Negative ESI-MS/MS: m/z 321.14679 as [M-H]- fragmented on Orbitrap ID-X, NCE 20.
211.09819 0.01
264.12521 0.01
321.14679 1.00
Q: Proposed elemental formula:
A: C17H18N6O
Q: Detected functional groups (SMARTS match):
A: alcohol, pyridine, pyrazole, pyrimidine
Q: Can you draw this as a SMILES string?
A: OCCn1cc(Nc2nc(-c3cccnc3)nc3c2CCC3)cn1
